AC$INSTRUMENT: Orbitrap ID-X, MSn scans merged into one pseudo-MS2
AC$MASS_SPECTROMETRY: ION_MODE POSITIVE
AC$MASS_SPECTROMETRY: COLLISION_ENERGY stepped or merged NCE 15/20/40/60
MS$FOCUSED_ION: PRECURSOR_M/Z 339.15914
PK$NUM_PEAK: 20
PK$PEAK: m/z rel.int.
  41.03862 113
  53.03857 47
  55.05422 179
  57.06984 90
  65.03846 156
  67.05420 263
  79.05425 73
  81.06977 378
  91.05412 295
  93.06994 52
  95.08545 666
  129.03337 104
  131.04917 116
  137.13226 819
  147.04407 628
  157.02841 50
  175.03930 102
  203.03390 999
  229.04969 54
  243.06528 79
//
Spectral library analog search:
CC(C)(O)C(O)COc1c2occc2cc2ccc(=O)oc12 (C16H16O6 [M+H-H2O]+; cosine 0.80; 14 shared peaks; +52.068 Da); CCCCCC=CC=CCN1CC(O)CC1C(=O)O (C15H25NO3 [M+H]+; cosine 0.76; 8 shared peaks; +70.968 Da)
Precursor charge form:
[M+H]+
Assigned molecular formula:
C21H22O4
Which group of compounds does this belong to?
Prenol lipids
Enter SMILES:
CC(C)=CCCC(C)=CCOc1c2occc2cc2ccc(=O)oc12
Best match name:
8-geranyloxypsoralen
Best-documented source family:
Apiaceae
